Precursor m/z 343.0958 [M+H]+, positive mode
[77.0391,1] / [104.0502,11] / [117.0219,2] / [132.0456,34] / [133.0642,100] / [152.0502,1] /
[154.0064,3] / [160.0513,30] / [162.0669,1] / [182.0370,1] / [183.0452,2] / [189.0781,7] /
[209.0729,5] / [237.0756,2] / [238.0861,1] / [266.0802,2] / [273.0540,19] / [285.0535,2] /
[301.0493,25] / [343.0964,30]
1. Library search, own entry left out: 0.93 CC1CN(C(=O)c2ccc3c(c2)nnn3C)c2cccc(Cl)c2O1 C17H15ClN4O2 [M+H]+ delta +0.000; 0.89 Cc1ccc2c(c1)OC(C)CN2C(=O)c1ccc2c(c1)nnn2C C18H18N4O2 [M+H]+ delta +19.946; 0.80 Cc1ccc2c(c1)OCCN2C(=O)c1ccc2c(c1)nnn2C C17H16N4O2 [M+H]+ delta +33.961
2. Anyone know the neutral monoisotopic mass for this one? 342.0884
3. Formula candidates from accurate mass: C10H14F4N6OS (-0.2 ppm), C17H15ClN4O2 (+0.5 ppm), C17H23ClOS2 (+1.9 ppm), C19H15FO5 (-5.3 ppm), C23H10N4 (-5.9 ppm); 103 CHNOPSFCl formulas within 10 ppm
4. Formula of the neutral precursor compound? C17H15ClN4O2
5. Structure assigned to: 6-chloro-2-methyl-4-(1-methyl-1H-1,2,3-benzotriazole-5-carbonyl)-3,4-dihydro-2H-1,4-benzoxazine
6. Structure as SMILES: CC1CN(C(=O)c2ccc3c(c2)nnn3C)c2cc(Cl)ccc2O1
7. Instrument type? Bruker timsTOF Pro 2
8. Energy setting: 40 eV
9. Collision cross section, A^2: 179.0
